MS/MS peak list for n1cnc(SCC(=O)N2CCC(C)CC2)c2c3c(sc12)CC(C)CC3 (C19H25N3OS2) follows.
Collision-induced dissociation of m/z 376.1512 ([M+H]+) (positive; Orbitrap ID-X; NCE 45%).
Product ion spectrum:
above 30% of base peak: 249.051 277.046. 5-30%: 98.096 100.112 112.112 156.084 205.079. below 5%: 126.091.
